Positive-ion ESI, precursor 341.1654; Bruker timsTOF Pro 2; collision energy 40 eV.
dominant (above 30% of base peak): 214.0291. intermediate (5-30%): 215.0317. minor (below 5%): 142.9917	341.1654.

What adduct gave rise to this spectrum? [M+H]+
Molecular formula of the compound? C15H24N4O3S
Enter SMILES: CC(C)CC1CCN(C(=O)c2cc3n(n2)CCN(C)S3(=O)=O)C1
